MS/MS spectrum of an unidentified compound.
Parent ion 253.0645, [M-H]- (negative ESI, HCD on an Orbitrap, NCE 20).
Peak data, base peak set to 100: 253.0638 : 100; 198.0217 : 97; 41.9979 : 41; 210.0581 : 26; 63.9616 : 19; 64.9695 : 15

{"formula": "C11H14N2O3S", "smiles": "Cc1ccc(S(=O)(=O)NC2CC2)cc1C(N)=O"}
